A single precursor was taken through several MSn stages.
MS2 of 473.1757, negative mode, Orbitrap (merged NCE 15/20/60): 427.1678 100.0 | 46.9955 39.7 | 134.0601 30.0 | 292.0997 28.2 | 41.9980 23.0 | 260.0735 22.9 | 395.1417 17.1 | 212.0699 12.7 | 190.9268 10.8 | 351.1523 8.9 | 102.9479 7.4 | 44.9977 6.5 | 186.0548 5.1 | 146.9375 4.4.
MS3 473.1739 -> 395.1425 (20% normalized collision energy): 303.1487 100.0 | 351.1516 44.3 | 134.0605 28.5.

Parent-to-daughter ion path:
C24H29N2O6S- -(C2H6O3)-> C22H23N2O3S-
{"adduct": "[M+HCOO]-", "formula": "C23H28N2O4S", "smiles": "COC(=O)C(CCSC)NC(=O)C(Cc1ccccc1)NC(=O)c1ccc(C)cc1"}
